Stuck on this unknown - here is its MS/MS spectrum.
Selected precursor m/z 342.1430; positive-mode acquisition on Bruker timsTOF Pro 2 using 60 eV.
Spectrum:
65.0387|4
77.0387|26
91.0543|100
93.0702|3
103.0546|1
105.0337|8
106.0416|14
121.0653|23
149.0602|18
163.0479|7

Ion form [M+H]+; neutral M computed as 342.1430 - 1.0073 = 341.1357.
Elemental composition C16H18F3N3O2 (+1.8 ppm, RDBE 8), picked from 56 formulas within 10 ppm.
What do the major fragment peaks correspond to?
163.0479 C6H6F3N2+, loss of C10H13NO2
149.0602 C9H9O2+, loss of C7H10F3N3
121.0653 C8H9O+, loss of C8H10F3N3O
105.0337 C7H5O+, loss of C9H14F3N3O; benzoyl
93.0702 C7H9+, loss of C9H10F3N3O2
91.0543 C7H7+, loss of C9H12F3N3O2
77.0387 C6H5+, loss of C10H14F3N3O2; phenyl
Observed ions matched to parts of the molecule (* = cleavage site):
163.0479 *Cc1nccn1CC(F)(F)F
149.0602 *C(=O)c1ccc(C)c(OC)c1
121.0653 *c1ccc(C)c(OC)c1
93.0702 *c1ccc(C)c(*)c1
Candidate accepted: COc1cc(C(=O)N(C)Cc2nccn2CC(F)(F)F)ccc1C, C16H18F3N3O2.
Some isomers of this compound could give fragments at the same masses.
